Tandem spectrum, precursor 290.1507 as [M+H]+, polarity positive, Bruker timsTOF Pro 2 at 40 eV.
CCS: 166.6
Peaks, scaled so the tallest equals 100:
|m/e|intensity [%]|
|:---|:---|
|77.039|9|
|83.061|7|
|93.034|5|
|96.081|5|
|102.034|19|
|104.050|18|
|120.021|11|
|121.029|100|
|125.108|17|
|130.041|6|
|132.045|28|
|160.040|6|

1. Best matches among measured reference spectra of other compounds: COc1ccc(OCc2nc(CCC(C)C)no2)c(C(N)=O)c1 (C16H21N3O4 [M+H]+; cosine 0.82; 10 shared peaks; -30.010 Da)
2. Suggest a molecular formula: C15H19N3O3
3. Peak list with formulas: 132.045 C8H6NO+; 125.108 C7H13N2+; 121.029 C7H5O2+; 104.050 C7H6N+; 102.034 C7H4N+
4. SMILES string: O=C(N)c1ccccc1OCc1nc(CCC(C)C)no1
5. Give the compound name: 2-{[3-(3-methylbutyl)-1,2,4-oxadiazol-5-yl]methoxy}benzamide
